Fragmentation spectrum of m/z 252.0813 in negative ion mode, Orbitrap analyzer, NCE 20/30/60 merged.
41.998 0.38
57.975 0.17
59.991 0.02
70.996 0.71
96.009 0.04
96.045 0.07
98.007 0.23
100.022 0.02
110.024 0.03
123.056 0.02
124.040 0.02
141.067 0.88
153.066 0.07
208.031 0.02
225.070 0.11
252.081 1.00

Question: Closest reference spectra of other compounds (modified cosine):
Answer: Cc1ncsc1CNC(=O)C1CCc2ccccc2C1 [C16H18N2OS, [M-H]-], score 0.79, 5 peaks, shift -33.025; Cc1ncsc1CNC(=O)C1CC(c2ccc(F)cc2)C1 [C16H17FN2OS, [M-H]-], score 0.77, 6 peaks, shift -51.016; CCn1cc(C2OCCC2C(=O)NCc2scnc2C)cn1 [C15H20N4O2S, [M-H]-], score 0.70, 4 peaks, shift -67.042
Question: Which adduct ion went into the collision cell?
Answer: [M-H]-
Question: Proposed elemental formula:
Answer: C11H15N3O2S
Question: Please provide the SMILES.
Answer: Cc1ncsc1CNC(=O)C1CCNC(=O)C1
